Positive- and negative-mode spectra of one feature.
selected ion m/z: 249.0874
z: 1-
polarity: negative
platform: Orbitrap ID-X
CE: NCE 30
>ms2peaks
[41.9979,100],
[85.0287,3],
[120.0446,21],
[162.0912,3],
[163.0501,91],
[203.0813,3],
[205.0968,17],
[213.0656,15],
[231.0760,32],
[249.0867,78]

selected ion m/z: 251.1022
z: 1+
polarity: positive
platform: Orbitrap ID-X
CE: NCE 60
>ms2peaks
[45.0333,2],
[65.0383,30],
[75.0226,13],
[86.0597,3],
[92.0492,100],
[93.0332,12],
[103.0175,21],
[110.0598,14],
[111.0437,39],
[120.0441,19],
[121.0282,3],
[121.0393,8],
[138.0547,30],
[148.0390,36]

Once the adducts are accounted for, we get 250.0947 from 249.0874 as [M-H]-, 250.0949 from 251.1022 as [M+H]+.
formula	C12H14N2O4
fragments	from the [M+H]+ precursor, 148.0390 C8H6NO2+, 120.0441 C7H6NO+, 103.0175 C7H3O+, 92.0492 C6H6N+, 75.0226 C6H3+
smiles	C(CCNC(=O)c1cccc(C(N)=O)c1)C(=O)O
